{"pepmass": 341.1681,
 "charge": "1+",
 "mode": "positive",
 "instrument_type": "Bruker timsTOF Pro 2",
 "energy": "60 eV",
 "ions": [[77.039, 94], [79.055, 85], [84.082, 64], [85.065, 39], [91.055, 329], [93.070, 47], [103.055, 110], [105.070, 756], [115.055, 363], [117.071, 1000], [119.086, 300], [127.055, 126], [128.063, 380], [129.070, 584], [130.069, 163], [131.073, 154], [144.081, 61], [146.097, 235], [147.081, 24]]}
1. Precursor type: [M+H]+
2. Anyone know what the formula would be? C17H22F2N2O3
3. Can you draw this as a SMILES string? O=C(NCC1Cc2ccccc2CO1)NC1CCC(OC(F)F)C1
